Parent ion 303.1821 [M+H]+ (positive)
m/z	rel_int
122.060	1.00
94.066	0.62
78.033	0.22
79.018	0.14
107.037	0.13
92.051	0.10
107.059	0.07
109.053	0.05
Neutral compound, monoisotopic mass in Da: 302.1743. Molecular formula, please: C16H22N4O2. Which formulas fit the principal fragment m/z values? 122.060 C7H8NO+; 94.066 C6H8N+; 92.051 C6H6N+; 79.018 C5H3O+; 78.033 C5H4N+. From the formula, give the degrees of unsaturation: 8. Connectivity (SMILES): COc1ccc(CN2CC(CO)C(c3cnn(C)c3)C2)cn1. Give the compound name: [(3S,4R)-1-[(6-methoxypyridin-3-yl)methyl]-4-(1-methyl-1H-pyrazol-4-yl)pyrrolidin-3-yl]methanol. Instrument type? Bruker timsTOF Pro 2. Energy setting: 60 eV. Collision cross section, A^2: 176.4.
